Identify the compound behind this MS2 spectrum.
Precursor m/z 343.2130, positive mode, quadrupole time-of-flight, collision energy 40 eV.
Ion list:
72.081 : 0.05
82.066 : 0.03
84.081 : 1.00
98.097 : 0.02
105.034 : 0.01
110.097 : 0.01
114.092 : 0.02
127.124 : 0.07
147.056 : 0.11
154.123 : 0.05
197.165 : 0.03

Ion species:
[M+H]+
MONOISOTOPIC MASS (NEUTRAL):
342.2056
Give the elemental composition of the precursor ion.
C19H27N4O2+
Major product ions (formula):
154.123 C9H16NO+, 147.056 C8H7N2O+, 127.124 C7H15N2+, 84.081 C5H10N+, 72.081 C4H10N+
Determine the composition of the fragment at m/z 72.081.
C4H10N+
Neutral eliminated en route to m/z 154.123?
C10H11N3O
Any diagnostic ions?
84.081 = tetrahydropyridinium (piperidine type)
What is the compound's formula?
C19H26N4O2
Anyone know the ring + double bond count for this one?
9
Detected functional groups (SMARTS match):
amide; secondary amine; benzene ring; piperidine
SMILES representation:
CC(C)C(=O)N1CCC(NC(C)c2nnc(-c3ccccc3)o2)CC1
